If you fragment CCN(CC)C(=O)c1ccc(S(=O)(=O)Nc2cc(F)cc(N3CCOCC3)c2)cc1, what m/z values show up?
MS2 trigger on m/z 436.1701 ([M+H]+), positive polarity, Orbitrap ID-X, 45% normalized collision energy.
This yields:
+++ (over 30%): 196.1005 255.0928
++ (5 to 30%): 151.0666 [C8H8FN2+] 152.0744 165.0823 [C9H10FN2+] 168.0820 [C9H11FNO+] 169.0898 177.1149 [C11H15NO+] 178.0903 181.0772 [C9H10FN2O+] 195.0928 [C10H12FN2O+] 299.1192
+ (up to 5%): 112.0557 [C6H7FN+] 138.0588 166.0901 209.1048
